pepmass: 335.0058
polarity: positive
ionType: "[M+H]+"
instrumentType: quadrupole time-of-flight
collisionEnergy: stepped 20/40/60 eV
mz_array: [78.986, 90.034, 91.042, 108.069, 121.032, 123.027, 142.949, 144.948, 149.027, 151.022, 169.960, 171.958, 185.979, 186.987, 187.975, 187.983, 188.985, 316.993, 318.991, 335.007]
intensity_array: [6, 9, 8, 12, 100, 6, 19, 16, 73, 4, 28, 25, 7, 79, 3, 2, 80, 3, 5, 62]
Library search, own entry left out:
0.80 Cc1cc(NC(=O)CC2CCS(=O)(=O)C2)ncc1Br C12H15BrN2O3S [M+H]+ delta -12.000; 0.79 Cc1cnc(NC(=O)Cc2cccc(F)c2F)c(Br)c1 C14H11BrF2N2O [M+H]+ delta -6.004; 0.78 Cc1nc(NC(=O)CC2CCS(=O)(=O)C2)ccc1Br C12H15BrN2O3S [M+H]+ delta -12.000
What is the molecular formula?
C11H15BrN2O3S
Functional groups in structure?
amide; sulfone; pyridine; aryl bromide
Give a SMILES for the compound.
Cc1nc(NC(=O)CCCS(C)(=O)=O)ccc1Br
